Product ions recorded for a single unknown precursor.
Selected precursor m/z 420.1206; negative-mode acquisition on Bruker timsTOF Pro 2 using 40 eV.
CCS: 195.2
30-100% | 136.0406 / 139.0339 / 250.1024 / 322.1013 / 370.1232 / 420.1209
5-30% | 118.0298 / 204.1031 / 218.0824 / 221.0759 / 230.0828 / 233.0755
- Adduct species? [M-H]-
- Best-fit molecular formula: C20H21F2N3O3S
- Compound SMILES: O=C(Nc1nc(C2CC2)cs1)C1CCCN(C(=O)c2ccccc2OC(F)F)C1
